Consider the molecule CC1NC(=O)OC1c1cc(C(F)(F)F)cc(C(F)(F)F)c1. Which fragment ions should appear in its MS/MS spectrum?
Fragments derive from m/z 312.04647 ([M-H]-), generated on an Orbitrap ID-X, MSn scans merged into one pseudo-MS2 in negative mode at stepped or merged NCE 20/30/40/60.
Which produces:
mz[41.99802]=100
mz[82.99608]=6
mz[152.99574]=9
mz[155.01131]=20
mz[173.00207]=10
mz[175.01735]=9
mz[193.00821]=9
mz[195.02368]=14
mz[213.01422]=41
mz[224.03250]=6
mz[244.03900]=8
mz[264.04516]=11
mz[284.05145]=19
mz[312.04641]=34
